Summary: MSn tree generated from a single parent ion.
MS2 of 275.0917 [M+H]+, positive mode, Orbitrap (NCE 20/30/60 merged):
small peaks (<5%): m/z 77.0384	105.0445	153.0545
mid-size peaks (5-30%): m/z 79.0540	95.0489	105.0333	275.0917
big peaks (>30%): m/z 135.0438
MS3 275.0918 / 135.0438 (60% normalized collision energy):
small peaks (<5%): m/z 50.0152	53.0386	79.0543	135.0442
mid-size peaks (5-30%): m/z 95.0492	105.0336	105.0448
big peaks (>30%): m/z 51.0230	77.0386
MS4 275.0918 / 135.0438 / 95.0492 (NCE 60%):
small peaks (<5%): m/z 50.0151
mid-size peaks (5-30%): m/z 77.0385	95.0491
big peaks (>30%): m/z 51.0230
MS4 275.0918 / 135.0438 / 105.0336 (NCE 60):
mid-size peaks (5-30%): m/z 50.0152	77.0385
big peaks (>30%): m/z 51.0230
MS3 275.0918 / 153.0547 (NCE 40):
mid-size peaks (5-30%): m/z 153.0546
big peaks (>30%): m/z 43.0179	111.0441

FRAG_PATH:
C15H15O5+, minus C7H8O3 gives C8H7O2+, minus C2O gives C6H7O+
C15H15O5+, minus C7H8O3 gives C8H7O2+, minus CH2O gives C7H5O+
C15H15O5+, minus C7H6O2 gives C8H9O3+
Question: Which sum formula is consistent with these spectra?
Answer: C15H14O5
Question: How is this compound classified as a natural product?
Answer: Shikimates and Phenylpropanoids / Styrylpyrones
Question: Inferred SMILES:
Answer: COc1cc(CCc2ccc3c(c2)OCO3)oc(=O)c1
Question: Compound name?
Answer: 6-[2-(1,3-benzodioxol-5-yl)ethyl]-4-methoxypyran-2-one
Question: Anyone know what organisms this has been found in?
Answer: Polygala sellowiana, Polygala sabulosa, among others
